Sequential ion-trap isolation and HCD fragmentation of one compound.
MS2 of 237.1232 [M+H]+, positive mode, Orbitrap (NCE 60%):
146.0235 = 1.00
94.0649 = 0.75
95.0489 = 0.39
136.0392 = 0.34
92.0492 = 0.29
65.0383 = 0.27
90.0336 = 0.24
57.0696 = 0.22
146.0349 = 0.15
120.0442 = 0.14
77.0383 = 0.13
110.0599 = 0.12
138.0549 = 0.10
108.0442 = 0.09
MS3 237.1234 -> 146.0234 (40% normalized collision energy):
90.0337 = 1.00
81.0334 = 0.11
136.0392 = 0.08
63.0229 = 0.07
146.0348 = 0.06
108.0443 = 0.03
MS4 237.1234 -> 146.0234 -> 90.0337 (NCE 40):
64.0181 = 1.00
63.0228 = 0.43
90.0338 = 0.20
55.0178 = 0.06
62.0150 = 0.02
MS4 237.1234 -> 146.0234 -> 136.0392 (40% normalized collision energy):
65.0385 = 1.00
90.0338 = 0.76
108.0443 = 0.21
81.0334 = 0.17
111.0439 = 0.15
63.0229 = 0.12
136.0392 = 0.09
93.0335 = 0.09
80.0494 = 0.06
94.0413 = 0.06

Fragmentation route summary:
C12H17N2O3+ -(C4H13NO)-> C8H4NO2+ -(C2O2)-> C6H4N+
- What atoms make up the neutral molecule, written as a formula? C12H16N2O3
- Canonical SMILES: CC(C)(C)NC(=O)Nc1cccc(C(=O)O)c1
